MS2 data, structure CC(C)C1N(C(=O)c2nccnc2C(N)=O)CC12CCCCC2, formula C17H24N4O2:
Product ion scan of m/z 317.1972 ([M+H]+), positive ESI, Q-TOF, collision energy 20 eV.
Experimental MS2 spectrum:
>30%: 300.171 [C17H22N3O2+],150.030 [C6H4N3O2+] | 5-30%: 317.198 [C17H25N4O2+],95.086 [C7H11+],167.057 [C6H7N4O2+],151.149 [C11H19+],179.057 [C7H7N4O2+] | <5%: 168.175 [C11H22N+]
Ion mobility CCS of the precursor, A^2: 176.7
